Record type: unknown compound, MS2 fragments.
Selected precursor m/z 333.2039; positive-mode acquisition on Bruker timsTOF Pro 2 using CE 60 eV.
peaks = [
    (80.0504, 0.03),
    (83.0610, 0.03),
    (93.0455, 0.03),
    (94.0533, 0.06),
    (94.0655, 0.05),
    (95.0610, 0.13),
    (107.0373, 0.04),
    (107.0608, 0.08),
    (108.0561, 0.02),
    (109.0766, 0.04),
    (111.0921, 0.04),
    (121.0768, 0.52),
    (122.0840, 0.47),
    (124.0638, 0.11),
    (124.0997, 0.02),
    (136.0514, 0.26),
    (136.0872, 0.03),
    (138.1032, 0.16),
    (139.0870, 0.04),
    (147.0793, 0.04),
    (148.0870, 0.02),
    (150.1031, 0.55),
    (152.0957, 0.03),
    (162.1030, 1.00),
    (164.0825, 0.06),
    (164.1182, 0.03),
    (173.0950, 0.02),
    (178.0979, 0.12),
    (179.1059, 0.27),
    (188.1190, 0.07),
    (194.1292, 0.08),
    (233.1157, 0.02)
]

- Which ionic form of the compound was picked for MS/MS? [M+H]+
- Best-fit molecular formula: C16H24N6O2
- Compound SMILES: CCc1nc(C)cc(N2CC(OC)CC2c2n[nH]c(=O)n2CC)n1
